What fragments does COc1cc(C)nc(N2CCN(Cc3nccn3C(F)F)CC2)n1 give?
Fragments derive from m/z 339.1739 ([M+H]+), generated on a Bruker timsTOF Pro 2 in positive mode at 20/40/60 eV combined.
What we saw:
82.0662|3 [C5H8N+] 109.0770|2 123.0562|5 [C6H7N2O+] 140.0829|9 [C6H10N3O+] 149.0593|2 152.0823|2 [C7H10N3O+] 164.0825|3 [C8H10N3O+] 166.0986|40 [C8H12N3O+] 192.1142|47 [C10H14N3O+] 221.1412|100 [C11H17N4O+] 339.1747|24 [C15H21F2N6O+]
Collision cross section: 179.5
